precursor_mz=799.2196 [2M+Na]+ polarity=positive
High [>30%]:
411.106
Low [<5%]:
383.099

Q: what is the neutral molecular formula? C19H15F3N4O2
Instrument: Bruker timsTOF Pro 2
CE: stepped 20/40/60 eV
CCS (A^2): 280.8
